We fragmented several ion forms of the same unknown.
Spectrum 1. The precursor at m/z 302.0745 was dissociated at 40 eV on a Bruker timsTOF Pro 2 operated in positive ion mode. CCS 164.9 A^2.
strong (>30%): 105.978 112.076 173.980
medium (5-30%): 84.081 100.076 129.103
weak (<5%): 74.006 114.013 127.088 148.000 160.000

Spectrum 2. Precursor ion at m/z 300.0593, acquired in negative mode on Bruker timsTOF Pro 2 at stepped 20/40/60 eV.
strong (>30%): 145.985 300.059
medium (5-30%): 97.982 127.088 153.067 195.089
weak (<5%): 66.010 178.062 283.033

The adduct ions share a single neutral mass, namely 301.0672 from 302.0745 as [M+H]+, 301.0666 from 300.0593 as [M-H]-.
Formula: C10H15N5O2S2
Fragments: from the [M+H]+ precursor, 173.980 C4H4N3OS2+, 129.103 C6H13N2O+, 112.076 C6H10NO+, 100.076 C5H10NO+, 84.081 C5H10N+
Smiles: CSc1nsc(NC(=O)N2CCCC(C(N)=O)C2)n1
